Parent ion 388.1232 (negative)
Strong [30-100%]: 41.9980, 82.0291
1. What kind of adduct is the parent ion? [M-H]-
2. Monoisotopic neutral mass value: 389.1306
3. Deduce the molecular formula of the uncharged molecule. C20H21ClFN3O2
4. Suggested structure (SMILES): O=C(NCc1ccc(Cl)cc1)NCC1CC(=O)N(Cc2ccc(F)cc2)C1
5. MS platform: Orbitrap ID-X
6. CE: NCE 60
